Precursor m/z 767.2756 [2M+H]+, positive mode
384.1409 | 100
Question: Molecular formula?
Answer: C17H25N3O3S2
Question: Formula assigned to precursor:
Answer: C34H51N6O6S4+
Question: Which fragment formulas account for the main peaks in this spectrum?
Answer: 384.1409 C17H26N3O3S2+
Question: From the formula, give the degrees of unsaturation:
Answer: 7
Question: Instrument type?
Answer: Bruker timsTOF Pro 2
Question: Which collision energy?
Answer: 20 eV
Question: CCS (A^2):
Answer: 264.2
